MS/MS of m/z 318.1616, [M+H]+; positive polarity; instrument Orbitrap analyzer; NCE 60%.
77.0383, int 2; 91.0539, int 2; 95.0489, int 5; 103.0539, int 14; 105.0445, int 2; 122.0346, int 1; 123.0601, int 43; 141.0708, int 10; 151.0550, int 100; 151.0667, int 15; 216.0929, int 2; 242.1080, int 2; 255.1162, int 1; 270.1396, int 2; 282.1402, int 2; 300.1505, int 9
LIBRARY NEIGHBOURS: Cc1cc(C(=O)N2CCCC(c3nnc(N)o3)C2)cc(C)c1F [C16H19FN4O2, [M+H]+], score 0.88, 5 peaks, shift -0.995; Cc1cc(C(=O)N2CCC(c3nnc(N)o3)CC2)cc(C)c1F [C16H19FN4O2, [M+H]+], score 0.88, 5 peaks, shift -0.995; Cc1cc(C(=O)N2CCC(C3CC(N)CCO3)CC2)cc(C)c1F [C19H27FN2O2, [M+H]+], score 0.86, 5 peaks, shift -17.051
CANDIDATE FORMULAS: C9H22ClF2N7O (+0.3 ppm), C10H20FN9S (-1.0 ppm), C17H20FN3O2 (+1.2 ppm); 15 CHNOPSFCl formulas within 5 ppm
FORMULA: C17H20FN3O2
SMILES: [nH]1nc(NC(=O)c2cc(C)c(F)c(C)c2)cc1C1CCOCC1
